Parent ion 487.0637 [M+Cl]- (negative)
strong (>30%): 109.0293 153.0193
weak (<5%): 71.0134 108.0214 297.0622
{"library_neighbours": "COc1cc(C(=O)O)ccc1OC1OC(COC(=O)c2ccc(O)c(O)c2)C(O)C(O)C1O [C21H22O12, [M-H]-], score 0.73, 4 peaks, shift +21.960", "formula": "C20H20O12", "precursor_ion": "C20H20ClO12-", "fragments": "153.0193 C7H5O4-; 109.0293 C6H5O2-", "class": "Benzoic acids and derivatives", "smiles": "O=C(OCC1OC(OC(=O)c2ccc(O)c(O)c2)C(O)C(O)C1O)c1ccc(O)c(O)c1", "instrument": "Orbitrap ID-X", "collision_energy": "NCE 60%"}
